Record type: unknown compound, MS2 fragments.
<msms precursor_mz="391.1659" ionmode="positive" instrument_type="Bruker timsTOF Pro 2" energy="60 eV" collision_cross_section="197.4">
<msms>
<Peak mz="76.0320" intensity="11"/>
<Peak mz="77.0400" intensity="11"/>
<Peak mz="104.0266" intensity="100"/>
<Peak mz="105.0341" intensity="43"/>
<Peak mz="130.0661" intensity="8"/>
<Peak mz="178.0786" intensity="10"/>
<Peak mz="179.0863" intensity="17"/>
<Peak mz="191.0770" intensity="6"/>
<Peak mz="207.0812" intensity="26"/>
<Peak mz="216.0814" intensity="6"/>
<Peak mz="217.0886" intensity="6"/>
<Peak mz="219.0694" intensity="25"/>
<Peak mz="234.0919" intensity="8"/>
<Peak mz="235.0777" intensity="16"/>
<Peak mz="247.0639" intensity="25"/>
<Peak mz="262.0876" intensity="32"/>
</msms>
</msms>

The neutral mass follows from [M+H]+ as 391.1659 - 1.0073 = 390.1586 Da.
Candidates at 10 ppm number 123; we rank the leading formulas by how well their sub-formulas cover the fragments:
C23H22N2O4 +1.7 ppm, 92%
C16H22N8O2S 0.0 ppm, 86%
C14H24FN6O4P +1.4 ppm, 86%
C13H20F2N8O4 +2.7 ppm, 86%
C21H24F2N2OS +2.3 ppm, 77%
Best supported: C23H22N2O4, mass error +1.7 ppm, RDBE 14.
Breaking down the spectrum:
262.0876 C17H12NO2+, loss of C6H11NO2
247.0639 C16H9NO2+, loss of C7H14NO2
219.0694 C15H9NO+, loss of C8H14NO3
105.0341 C7H5O+, loss of C16H18N2O3; benzoyl
104.0266 C7H4O+, loss of C16H19N2O3
Solution: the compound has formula C23H22N2O4 and SMILES C1CN(C(=O)c2ccccc2-c2ncc(-c3ccc(C)cc3)o2)CCC1C(=O)O.
